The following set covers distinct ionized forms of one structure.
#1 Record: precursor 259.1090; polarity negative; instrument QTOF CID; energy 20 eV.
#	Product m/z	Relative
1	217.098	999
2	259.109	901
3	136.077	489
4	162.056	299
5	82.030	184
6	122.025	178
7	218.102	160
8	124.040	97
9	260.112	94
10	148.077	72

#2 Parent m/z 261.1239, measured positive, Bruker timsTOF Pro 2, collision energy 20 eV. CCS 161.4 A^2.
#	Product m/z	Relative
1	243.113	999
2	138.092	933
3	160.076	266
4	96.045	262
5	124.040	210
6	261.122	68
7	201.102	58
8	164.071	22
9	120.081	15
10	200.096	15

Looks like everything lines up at 260.1163 from 259.1090 as [M-H]-, 260.1166 from 261.1239 as [M+H]+ neutral.
{"formula": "C14H16N2O3", "fragments": "from the [M-H]- precursor, 217.098 C12H13N2O2-; 162.056 C9H8NO2-; 136.077 C8H10NO-; 122.025 C6H4NO2-; 82.030 C4H4NO-", "smiles": "Oc1ccc(CC)cc1NC(=O)Cc1cc(C)on1"}
